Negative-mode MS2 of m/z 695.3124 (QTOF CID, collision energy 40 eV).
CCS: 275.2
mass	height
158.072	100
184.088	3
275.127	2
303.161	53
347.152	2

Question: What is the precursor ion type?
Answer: [2M-H]-
Question: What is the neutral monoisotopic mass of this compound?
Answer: 348.1586
Question: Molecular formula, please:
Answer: C20H20N4O2
Question: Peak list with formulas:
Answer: 303.161 C19H19N4-, 184.088 C11H10N3-, 158.072 C9H8N3-
Question: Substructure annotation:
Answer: carboxylic acid, tertiary amine, benzene ring
Question: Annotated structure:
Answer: Cc1ccccc1C(C(=O)O)N1CCn2c(nnc2-c2ccccc2)C1
